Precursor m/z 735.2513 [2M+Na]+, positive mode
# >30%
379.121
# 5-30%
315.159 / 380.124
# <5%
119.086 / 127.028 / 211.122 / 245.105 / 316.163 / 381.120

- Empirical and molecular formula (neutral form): C18H20N4O2S
- Identify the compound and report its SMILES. CCn1c(-c2ccccn2)nnc1S(=O)(=O)Cc1cc(C)cc(C)c1
- Instrument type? Bruker timsTOF Pro 2
- CE: 40 eV
- CCS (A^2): 263.2
